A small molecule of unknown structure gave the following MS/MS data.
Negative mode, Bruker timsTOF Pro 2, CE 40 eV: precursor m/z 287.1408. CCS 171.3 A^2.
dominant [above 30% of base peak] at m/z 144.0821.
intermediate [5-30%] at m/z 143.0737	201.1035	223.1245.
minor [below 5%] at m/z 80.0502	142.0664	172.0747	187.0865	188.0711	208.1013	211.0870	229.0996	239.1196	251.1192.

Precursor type [M-H]-; M(neutral) = 287.1408 + 1.0073 = 288.1481 Da.
formula_candidates=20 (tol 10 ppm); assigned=C16H20N2O3; error=+2.4 ppm; rdbe=8
Peak-by-peak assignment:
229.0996 C13H13N2O2-, loss of C3H6O
223.1245 C15H15N2-, loss of CH4O3
201.1035 C12H13N2O-, loss of C4H6O2
144.0821 C10H10N-, loss of C6H9NO3
143.0737 C10H9N-, loss of C6H10NO3
Portions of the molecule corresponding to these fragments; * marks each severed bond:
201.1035 *CN(*)C(=O)c1cc2c(C)c(C)ccc2[nH]1
144.0821 *c1cc2c(C)c(C)ccc2[nH]1
143.0737 *c1cc2c(C)c(C)ccc2[nH]1
What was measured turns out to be Cc1ccc2[nH]c(C(=O)N3CC(O)CC3CO)cc2c1C, i.e. C16H20N2O3.
Stereoisomers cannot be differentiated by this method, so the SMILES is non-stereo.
